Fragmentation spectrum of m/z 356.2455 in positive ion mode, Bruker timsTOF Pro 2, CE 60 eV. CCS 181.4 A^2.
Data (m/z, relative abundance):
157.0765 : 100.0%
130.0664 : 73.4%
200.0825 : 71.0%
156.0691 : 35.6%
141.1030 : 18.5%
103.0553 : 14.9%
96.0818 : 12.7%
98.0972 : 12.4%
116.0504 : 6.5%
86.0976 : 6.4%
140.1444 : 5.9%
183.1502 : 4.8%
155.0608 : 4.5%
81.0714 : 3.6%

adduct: [M+H]+
formula: C20H29N5O
groups: tertiary amine; urea; benzene ring; piperidine; imidazole
smiles: C1CCC(CNC(=O)NCc2ccccc2-n2ccnc2)CN1C(C)C
